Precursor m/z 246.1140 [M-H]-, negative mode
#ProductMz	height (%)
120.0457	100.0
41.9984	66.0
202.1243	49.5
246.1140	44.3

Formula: C14H17NO3
Fragments: 202.1243 C13H16NO-, 120.0457 C7H6NO-, 41.9984 CNO-
Smiles: C1(C)(C(=O)O)CCN(C(=O)c2ccccc2)CC1
Instrument: Orbitrap ID-X
Collision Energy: NCE 45%
